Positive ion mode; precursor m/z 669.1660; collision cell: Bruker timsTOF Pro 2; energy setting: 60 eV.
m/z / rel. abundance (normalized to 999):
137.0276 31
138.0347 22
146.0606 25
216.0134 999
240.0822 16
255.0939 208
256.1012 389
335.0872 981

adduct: [2M+H]+
formula: C16H15FN2O3S
precursor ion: C32H31F2N4O6S2+
groups: amide; aniline nitrogen; sulfonamide; benzene ring; aryl fluoride
smiles: N(c1cc(C(=O)N2CCc3ccccc32)ccc1F)S(C)(=O)=O
name: N-[5-(2,3-dihydro-1H-indole-1-carbonyl)-2-fluorophenyl]methanesulfonamide
